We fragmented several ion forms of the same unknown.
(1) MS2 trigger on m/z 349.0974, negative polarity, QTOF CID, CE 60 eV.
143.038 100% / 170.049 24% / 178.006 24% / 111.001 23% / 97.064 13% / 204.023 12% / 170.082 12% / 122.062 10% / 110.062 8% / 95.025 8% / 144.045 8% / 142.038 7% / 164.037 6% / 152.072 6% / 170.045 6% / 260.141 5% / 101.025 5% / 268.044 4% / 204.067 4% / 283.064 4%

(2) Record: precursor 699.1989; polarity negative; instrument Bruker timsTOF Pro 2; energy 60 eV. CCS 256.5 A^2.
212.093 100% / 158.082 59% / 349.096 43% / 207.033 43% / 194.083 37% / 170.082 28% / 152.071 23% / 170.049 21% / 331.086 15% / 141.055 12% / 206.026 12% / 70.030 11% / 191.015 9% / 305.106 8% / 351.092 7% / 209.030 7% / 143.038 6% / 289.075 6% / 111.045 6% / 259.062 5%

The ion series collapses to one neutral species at 350.1047 from 349.0974 as [M-H]-, 350.1031 from 699.1989 as [2M-H]-.
{"formula": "C17H19ClN2O4", "fragments": "from the [2M-H]- precursor, 349.096 C17H18ClN2O4-, 207.033 C10H8ClN2O-, 194.083 C10H12NO3-, 170.082 C8H12NO3-, 158.082 C7H12NO3-", "smiles": "Clc1ccc(-c2cc(CNC3(CC(=O)O)CCOCC3)on2)cc1", "name": "2-[4-({[3-(4-chlorophenyl)-1,2-oxazol-5-yl]methyl}amino)oxan-4-yl]acetic acid"}
